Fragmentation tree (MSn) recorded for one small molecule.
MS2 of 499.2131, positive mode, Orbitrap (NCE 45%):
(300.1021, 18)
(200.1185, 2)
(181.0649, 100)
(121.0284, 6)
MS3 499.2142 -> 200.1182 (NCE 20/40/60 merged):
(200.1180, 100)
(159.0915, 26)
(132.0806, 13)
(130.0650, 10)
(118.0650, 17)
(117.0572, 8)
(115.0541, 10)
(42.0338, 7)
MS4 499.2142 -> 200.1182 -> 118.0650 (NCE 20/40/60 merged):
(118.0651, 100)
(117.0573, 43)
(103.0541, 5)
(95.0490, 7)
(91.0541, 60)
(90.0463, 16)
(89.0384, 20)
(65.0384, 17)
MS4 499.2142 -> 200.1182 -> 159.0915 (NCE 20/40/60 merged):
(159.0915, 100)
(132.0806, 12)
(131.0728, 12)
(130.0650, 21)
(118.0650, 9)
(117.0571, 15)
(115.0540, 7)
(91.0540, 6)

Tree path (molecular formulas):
C32H27N4O2+ -(C20H13NO2)-> C12H14N3+ -(C4H6N2)-> C8H8N+
C32H27N4O2+ -(C20H13NO2)-> C12H14N3+ -(C2H3N)-> C10H11N2+
1. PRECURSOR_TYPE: [M+H]+
2. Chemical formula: C32H26N4O2
3. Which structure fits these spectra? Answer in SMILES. Cc1nc2c([nH]1)CCN(C(=O)c1ccc(NC(=O)c3ccccc3-c3ccccc3)cc1)c1ccccc1-2
4. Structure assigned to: Conivaptan
